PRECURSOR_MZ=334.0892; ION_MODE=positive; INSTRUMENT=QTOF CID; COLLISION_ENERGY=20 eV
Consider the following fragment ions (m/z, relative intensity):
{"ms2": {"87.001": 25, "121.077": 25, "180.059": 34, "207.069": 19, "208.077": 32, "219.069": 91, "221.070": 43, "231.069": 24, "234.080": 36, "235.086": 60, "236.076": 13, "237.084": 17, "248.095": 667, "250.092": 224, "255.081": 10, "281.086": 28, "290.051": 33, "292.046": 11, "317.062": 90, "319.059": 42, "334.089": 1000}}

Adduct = [M+H]+
Formula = C15H16ClN5S
Fragments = 317.062 C15H14ClN4S+, 248.095 C13H15ClN3+, 219.069 C12H12ClN2+
Smiles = CC(C)c1c(NCc2nncs2)cnn1-c1ccccc1Cl
